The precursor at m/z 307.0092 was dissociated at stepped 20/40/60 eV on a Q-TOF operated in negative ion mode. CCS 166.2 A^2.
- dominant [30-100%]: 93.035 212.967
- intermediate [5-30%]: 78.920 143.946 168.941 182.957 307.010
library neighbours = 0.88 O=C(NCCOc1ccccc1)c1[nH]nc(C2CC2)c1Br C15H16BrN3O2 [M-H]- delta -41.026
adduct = [M-H]-
neutral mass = 308.0160
formula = C13H13BrN2O2
precursor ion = C13H12BrN2O2-
fragments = 212.967 C7H6BrN2O-, 182.957 C6H4BrN2-, 168.941 C5H2BrN2-, 143.946 C4H3BrN-, 93.035 C6H5O-, 78.920 Br-
diagnostic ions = 78.920 = bromide
groups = amide; benzene ring; aryl bromide
smiles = O=C(NCCOc1ccccc1)c1cc(Br)c[nH]1
